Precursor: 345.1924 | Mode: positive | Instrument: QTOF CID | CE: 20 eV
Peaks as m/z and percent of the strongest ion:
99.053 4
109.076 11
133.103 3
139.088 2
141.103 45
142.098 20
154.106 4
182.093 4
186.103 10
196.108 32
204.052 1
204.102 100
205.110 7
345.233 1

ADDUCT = [M+H]+
FORMULA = C18H24N4O3
GROUPS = amide; benzene ring
SMILES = CCc1noc(CN(C)C(=O)c2ccccc2NC(=O)C(C)(C)C)n1
